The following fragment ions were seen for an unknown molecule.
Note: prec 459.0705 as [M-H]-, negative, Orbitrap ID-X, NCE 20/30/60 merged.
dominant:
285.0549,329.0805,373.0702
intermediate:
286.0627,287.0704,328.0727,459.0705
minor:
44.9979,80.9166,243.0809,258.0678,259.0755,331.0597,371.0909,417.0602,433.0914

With [M-H]- as the ion type, we get M = 459.0705 + 1.0073 = 460.0778.
My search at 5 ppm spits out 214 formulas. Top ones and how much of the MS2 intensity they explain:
C13H18FN10O2PS2 +0.1 ppm, 98%
C16H15F3N6O5S +0.2 ppm, 98%
C15H21F4N4O2PS2 -0.4 ppm, 98%
C25H16O9 -3.6 ppm, 98%
Tied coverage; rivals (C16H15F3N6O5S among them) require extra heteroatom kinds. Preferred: C25H16O9, -3.6 ppm, RDBE 18.
Annotated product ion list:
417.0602 C23H13O8-, loss of ketene (C2H2O)
373.0702 C22H13O6-, loss of C3H2O3
331.0597 C20H11O5-, loss of C5H4O4
329.0805 C21H13O4-, loss of C4H2O5
328.0727 C21H12O4-, loss of C4H3O5
Final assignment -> 6-Carboxyfluorescein diacetate, C25H16O9, CC(=O)Oc1ccc2c(c1)Oc1cc(OC(C)=O)ccc1C21OC(=O)c2ccc(C(=O)O)cc21
